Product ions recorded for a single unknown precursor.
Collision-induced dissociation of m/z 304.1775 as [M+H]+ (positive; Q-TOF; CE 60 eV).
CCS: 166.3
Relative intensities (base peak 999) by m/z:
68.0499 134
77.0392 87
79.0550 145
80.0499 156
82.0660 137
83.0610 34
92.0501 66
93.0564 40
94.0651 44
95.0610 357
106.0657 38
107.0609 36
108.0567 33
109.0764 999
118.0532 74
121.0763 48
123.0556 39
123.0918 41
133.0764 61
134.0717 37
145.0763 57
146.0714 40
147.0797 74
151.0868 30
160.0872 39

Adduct [M+H]+ -> M = 304.1775 - 1.0073 = 303.1702 Da
My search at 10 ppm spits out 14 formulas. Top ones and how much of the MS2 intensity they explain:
C12H22FN5O3 -1.5 ppm, 83%
C15H21N5O2 +2.3 ppm, 94%
C10H19F2N9 -9.6 ppm, 85%
C15H21N5O2 accounts for the largest share of fragment intensity and is selected (+2.3 ppm, RDBE 8).
Fragment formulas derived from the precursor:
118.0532 C7H6N2+, loss of C8H16N3O2
109.0764 C6H9N2+, loss of C9H13N3O2
95.0610 C5H7N2+, loss of C10H15N3O2
92.0501 C6H6N+, loss of C9H16N4O2
82.0660 C5H8N+, loss of C10H14N4O2
80.0499 C5H6N+, loss of C10H16N4O2
68.0499 C4H6N+, loss of C11H16N4O2
Bond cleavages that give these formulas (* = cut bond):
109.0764 *Cn1nc(C)cc1C
95.0610 *n1nc(C)cc1C
Top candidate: 2-(3,5-dimethyl-1H-pyrazol-1-yl)-N-[(2S,3S)-2-(1-methyl-1H-pyrazol-5-yl)oxolan-3-yl]acetamide, C15H21N5O2, SMILES Cc1cc(C)n(CC(=O)NC2CCOC2c2ccnn2C)n1
